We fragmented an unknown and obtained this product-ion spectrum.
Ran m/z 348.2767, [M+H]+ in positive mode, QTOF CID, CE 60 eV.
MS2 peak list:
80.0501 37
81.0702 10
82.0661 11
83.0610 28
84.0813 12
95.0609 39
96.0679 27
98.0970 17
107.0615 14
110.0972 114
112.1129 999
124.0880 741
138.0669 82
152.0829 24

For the [M+H]+ case the neutral comes to 348.2767 - 1.0073 = 347.2694 Da.
Neutral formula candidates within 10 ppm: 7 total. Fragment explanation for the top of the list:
C16H34FN5O2 -0.7 ppm, 55%
C17H38N3O2P -2.1 ppm, 55%
C19H33N5O +2.6 ppm, 98%
Formula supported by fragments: C19H33N5O, +2.6 ppm, RDBE 6.
Identify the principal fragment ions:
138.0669 C6H8N3O+, loss of C13H26N2
124.0880 C6H10N3+, loss of C13H24N2O
112.1129 C7H14N+, loss of C12H20N4O
110.0972 C7H12N+, loss of C12H22N4O
95.0609 C5H7N2+, loss of C14H27N3O
80.0501 C5H6N+, loss of C14H28N4O
Which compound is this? 2-{3-[(azepan-1-yl)methyl]piperidin-1-yl}-N-(1,3-dimethyl-1H-pyrazol-5-yl)acetamide, C19H33N5O, SMILES C1CCCCN(CC2CCCN(CC(=O)Nc3cc(C)nn3C)C2)C1.
